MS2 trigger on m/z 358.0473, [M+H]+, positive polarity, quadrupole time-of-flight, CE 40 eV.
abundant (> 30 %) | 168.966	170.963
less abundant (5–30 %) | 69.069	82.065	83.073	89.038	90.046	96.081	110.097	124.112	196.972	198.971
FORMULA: C15H20BrNO2S
SMILES: Cc1ccc(S(=O)(=O)N(C2CC2)C(C)C2CC2)c(Br)c1
